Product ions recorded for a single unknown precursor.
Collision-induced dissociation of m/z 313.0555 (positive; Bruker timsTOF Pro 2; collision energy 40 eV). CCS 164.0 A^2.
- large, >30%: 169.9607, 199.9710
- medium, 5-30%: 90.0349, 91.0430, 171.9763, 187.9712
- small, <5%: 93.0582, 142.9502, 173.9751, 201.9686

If [M+H]+ is correct, the neutral compound is 313.0555 - 1.0073 = 312.0482 Da.
Elemental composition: C13H17BrN2O2, +2.8 ppm, RDBE 6.
Identify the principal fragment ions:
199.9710 C7H7BrNO+, loss of C6H11NO
187.9712 C6H7BrNO+, loss of C7H11NO
171.9763 C6H7BrN+, loss of C7H11NO2
169.9607 C6H5BrN+, loss of C7H13NO2
91.0430 C6H5N+, loss of C7H13BrNO2
Each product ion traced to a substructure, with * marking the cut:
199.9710 *Cc1cc(Br)cnc1OC
187.9712 *c1cc(Br)cnc1OC
171.9763 *Cc1cc(Br)cnc1*
169.9607 *Cc1cc(Br)cnc1*
Top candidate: [(1R,5S,6R)-3-[(5-bromo-2-methoxypyridin-3-yl)methyl]-3-azabicyclo[3.1.0]hexan-6-yl]methanol, C13H17BrN2O2, SMILES c1nc(OC)c(CN2CC3C(CO)C3C2)cc1Br
